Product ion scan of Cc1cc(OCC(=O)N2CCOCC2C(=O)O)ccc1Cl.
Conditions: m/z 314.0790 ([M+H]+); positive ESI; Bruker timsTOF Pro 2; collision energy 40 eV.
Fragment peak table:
s (> 30 %)	125.016 [C7H6Cl+]	127.031 [C7H8Cl+]	155.026 [C8H8ClO+]
m (5–30 %)	86.061 [C4H8NO+]	89.039 [C7H5+]	91.055 [C7H7+]	98.061 [C5H8NO+]	116.071 [C5H10NO2+]	119.050 [C8H7O+]	127.063 [C6H9NO2+]	144.066 [C6H10NO3+]	153.022
